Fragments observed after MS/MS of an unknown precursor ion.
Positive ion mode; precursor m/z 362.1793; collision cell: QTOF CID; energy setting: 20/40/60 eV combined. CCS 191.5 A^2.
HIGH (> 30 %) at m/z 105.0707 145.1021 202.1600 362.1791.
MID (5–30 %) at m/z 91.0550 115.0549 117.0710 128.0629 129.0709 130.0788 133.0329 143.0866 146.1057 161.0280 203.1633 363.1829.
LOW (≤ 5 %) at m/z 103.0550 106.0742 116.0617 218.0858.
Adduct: [M+H]+
Neutral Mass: 361.1712
Fragments: 202.1600 C14H20N+, 145.1021 C11H13+, 105.0707 C8H9+
Formula: C20H27NO3S
Smiles: Cc1ccccc1C1CC(N(C(=O)CC2CCS(=O)(=O)C2)C2CC2)C1
